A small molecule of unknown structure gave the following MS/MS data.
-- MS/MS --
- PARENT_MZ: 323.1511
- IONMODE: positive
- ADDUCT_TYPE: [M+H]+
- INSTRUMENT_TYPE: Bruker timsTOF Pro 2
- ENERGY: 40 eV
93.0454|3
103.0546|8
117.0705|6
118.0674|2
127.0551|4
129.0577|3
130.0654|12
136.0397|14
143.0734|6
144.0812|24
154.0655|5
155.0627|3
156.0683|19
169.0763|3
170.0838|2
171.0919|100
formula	C18H18N4O2
groups	amide, benzene ring, pyrazole
smiles	c1(C(C)NC(=O)c2cc(C3CC3)on2)cccc(-n2cccn2)c1
